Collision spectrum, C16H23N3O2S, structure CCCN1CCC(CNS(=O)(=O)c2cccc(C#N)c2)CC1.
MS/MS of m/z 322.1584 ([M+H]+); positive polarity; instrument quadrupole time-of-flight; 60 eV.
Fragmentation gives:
110.097	1.00 <C7H12N+>
98.097	0.41 <C6H12N+>
102.034	0.31 <C7H4N+>
82.065	0.26 <C5H8N+>
96.081	0.18 <C6H10N+>
95.073	0.16 <C6H9N+>
94.065	0.13 <C6H8N+>
108.081	0.12 <C7H10N+>
84.081	0.11 <C5H10N+>
68.049	0.08 <C4H6N+>
140.144	0.08 <C9H18N+>
79.054	0.07 <C6H7+>
81.069	0.06 <C6H9+>
70.065	0.06 <C4H8N+>
80.050	0.06 <C5H6N+>
86.096	0.05 <C5H12N+>
